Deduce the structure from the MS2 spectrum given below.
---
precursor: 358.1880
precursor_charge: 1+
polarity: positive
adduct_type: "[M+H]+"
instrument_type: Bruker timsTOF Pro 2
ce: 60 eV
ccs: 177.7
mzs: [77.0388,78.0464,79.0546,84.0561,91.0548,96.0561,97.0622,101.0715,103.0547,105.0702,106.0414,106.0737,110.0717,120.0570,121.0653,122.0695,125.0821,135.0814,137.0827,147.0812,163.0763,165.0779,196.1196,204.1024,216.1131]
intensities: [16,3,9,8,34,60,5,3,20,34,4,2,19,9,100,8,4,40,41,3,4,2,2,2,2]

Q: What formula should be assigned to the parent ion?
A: C18H24N5O3+
Q: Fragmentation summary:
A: 137.0827 C6H9N4+; 135.0814 C9H11O+; 121.0653 C8H9O+; 110.0717 C5H8N3+; 105.0702 C8H9+; 103.0547 C8H7+; 96.0561 C4H6N3+; 91.0548 C7H7+
Q: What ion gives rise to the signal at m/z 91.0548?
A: C7H7+
Q: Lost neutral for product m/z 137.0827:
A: C12H15NO3
Q: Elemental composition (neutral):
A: C18H23N5O3
Q: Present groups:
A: amide; methoxy; benzene ring
Q: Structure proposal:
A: CNC(=O)C1Cn2c(C)nnc2CN1C(=O)CCc1cccc(OC)c1
